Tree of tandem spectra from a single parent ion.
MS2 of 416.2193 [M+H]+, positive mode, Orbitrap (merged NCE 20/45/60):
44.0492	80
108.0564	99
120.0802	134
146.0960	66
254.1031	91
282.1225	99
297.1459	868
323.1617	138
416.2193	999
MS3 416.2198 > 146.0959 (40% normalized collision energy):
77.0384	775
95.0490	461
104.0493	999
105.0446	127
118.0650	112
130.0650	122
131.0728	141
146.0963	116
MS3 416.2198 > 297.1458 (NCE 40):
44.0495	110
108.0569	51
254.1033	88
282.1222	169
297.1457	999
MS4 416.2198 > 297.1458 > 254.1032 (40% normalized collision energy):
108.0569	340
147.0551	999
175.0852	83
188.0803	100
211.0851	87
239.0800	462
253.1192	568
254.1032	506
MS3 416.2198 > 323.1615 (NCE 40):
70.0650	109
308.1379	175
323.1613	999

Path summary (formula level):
C23H26N7O+ -(C13H14N6O)-> C10H12N+
C23H26N7O+ -(C8H9N)-> C15H17N6O+ -(C2H5N)-> C13H12N5O+
C23H26N7O+ -(C6H7N)-> C17H19N6O+
Formula	C23H25N7O
Smiles	COc1ccc(Nc2nc(N3CCN(c4ccccc4)CC3)c3cnn(C)c3n2)cc1
